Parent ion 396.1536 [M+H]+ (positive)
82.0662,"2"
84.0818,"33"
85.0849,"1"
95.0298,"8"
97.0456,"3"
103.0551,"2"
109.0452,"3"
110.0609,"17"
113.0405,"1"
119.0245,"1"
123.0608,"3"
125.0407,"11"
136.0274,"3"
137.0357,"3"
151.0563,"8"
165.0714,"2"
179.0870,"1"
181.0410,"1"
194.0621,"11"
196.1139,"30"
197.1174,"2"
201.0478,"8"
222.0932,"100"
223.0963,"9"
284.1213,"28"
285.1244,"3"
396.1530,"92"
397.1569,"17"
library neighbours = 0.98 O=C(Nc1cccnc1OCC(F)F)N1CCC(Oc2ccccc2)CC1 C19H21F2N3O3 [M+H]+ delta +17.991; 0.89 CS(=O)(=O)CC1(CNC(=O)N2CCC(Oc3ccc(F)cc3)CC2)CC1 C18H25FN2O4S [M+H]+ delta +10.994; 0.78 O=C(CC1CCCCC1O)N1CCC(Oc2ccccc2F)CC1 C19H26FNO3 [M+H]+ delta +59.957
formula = C19H20F3N3O3
diagnostic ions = 109.0452 = fluorobenzyl, 84.0818 = tetrahydropyridinium (piperidine type)
smiles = O=C(Nc1cccnc1OCC(F)F)N1CCC(Oc2ccc(F)cc2)CC1
name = N-[2-(2,2-difluoroethoxy)pyridin-3-yl]-4-(4-fluorophenoxy)piperidine-1-carboxamide
instrument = Bruker timsTOF Pro 2
collision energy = 20/40/60 eV combined
ccs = 193.2
